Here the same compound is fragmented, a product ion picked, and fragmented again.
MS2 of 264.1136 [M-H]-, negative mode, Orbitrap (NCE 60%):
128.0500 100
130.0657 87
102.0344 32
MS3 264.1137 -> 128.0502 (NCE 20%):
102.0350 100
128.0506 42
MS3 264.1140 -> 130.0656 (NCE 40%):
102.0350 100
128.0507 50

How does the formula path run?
C16H14N3O- -(C7H8N2O)-> C9H6N-
C16H14N3O- -(C7H6N2O)-> C9H8N-
FORMULA	C16H15N3O
SMILES	Cc1ccncc1NC(=O)C(C)c1cccc(C#N)c1
